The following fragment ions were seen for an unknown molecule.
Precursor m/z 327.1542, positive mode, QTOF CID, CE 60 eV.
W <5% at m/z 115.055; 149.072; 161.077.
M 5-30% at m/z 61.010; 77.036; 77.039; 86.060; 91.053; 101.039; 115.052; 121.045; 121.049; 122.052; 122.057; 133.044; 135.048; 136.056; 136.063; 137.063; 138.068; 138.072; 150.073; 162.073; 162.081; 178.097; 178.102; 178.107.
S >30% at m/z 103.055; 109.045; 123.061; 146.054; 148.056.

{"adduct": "[M+H]+", "formula": "C16H23FN2O2S", "smiles": "CSCCC(N)C(=O)N1CC(C)OC(c2ccc(F)cc2)C1"}
